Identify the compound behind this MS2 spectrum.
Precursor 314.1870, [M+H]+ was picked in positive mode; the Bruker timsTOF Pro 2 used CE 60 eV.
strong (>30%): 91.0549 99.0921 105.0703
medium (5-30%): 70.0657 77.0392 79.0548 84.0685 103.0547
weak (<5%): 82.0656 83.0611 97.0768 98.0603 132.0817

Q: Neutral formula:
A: C18H23N3O2
Q: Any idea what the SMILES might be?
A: Cc1cc(CN2CCN(C(=O)CCc3ccccc3)CC2)no1
